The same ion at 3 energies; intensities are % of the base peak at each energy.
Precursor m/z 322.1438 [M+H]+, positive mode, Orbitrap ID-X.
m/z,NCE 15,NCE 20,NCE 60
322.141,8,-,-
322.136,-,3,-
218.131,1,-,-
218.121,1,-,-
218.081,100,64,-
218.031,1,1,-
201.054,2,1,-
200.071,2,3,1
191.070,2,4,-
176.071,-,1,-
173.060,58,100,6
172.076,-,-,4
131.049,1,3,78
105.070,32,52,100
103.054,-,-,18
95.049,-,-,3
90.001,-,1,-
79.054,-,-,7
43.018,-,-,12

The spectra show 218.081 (C12H12NO3+) as the strongest signal at low energy, with 105.070 (C8H9+) taking its place at high energy.
{"formula": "C20H19NO3", "smiles": "CC(=O)C1=C(O)C(=O)N(C(C)c2ccccc2)C1c1ccccc1"}
